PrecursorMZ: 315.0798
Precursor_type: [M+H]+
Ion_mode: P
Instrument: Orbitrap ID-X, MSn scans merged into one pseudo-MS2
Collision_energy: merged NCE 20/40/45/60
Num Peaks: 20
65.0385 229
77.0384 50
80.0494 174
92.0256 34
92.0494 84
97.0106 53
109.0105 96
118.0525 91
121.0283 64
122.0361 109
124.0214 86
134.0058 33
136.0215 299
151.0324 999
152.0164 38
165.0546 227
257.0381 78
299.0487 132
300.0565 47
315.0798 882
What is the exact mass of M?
314.0725
Candidate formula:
C16H14N2O3S
In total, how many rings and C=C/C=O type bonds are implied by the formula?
11
Suggested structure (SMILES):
COc1cccc(C(=O)Nc2ccc3ncsc3c2)c1OC
